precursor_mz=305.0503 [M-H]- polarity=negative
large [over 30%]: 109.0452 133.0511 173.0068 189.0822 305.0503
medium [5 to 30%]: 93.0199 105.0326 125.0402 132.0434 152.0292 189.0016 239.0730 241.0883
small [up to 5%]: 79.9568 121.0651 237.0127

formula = C13H11FN4O2S
fragments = 133.0511 C6H5N4-, 132.0434 C6H4N4-, 109.0452 C7H6F-
smiles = Cc1cc(S(=O)(=O)Nc2cccn3cnnc23)ccc1F
name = 4-FLUORO-3-METHYL-N-{[1,2,4]TRIAZOLO[4,3-A]PYRIDIN-8-YL}BENZENE-1-SULFONAMIDE
instrument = Orbitrap ID-X
collision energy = 45% (normalized)
